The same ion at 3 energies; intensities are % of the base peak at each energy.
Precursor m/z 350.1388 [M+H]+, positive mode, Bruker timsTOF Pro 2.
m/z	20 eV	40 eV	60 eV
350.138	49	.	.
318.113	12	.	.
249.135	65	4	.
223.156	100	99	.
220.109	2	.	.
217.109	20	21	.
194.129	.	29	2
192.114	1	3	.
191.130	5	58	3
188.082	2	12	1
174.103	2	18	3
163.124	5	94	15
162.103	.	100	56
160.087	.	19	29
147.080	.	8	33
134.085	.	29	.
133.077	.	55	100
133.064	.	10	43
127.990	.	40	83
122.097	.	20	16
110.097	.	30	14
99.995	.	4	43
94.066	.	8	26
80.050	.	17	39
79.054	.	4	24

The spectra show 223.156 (C11H19N4O+) as the strongest signal at low energy, with 133.077 (C8H9N2+) taking its place at high energy.
{"formula": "C16H20ClN5O2", "smiles": "COCc1n[nH]c(C2CN(C(=O)c3cc(Cl)c[nH]3)CC2C2CC2)n1"}
